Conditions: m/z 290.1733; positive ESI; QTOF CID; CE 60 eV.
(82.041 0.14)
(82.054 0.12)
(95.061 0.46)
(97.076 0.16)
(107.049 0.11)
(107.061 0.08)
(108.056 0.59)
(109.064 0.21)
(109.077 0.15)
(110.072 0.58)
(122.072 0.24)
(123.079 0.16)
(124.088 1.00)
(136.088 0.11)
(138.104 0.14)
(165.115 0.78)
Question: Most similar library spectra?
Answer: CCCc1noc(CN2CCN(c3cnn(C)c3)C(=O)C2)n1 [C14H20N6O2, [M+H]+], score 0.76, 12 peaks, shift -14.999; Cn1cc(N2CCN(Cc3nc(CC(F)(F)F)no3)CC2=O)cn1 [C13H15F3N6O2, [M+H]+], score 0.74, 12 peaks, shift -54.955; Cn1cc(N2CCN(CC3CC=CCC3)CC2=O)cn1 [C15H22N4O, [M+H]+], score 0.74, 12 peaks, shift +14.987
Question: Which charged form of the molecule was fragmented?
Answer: [M+H]+
Question: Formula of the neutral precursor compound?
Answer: C13H19N7O
Question: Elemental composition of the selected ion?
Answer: C13H20N7O+
Question: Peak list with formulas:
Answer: 165.115 C8H13N4+, 124.088 C6H10N3+, 122.072 C6H8N3+, 110.072 C5H8N3+, 109.077 C6H9N2+, 108.056 C5H6N3+, 97.076 C5H9N2+, 95.061 C5H7N2+
Question: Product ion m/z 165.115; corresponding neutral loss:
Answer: C5H7N3O
Question: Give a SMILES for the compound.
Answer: CCn1ncnc1CN1CCN(c2cnn(C)c2)C(=O)C1
